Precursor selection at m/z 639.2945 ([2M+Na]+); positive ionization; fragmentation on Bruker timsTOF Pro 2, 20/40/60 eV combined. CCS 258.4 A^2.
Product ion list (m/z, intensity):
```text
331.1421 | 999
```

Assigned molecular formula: C19H20N2O2
